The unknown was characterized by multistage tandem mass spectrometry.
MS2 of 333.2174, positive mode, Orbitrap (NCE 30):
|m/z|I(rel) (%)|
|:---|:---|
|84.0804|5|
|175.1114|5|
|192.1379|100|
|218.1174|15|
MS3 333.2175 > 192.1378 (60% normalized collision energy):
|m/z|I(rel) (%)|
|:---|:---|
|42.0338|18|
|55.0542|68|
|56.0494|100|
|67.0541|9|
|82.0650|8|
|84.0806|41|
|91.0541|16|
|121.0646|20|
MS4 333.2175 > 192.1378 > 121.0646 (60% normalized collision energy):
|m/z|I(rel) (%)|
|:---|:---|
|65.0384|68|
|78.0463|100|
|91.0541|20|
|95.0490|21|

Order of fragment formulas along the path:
C19H29N2O3+ -(C7H11NO2)-> C12H18NO+ -(C4H9N)-> C8H9O+
1. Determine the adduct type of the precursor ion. [M+H]+
2. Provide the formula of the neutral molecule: C19H28N2O3
3. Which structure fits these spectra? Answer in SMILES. COc1cccc(C2CCN(C(=O)NC3CCC(O)CC3)CC2)c1
